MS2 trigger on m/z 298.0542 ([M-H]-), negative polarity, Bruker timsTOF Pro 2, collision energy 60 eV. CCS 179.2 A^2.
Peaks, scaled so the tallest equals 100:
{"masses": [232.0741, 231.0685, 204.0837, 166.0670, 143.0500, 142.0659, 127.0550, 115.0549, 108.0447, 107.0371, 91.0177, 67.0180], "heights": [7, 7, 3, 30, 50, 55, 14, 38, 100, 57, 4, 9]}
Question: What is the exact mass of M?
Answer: 299.0616
Question: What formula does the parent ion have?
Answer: C16H12NO3S-
Question: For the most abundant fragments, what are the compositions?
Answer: 127.0550 C10H7-; 108.0447 C6H6NO-; 107.0371 C6H5NO-; 91.0177 C6H3O-
Question: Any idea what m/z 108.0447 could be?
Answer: C6H6NO-
Question: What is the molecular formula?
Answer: C16H13NO3S
Question: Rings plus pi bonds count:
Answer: 11
Question: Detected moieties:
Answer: phenol; aniline nitrogen; sulfonamide; benzene ring
Question: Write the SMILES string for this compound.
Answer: O=S(=O)(Nc1cccc(O)c1)c1ccc2ccccc2c1
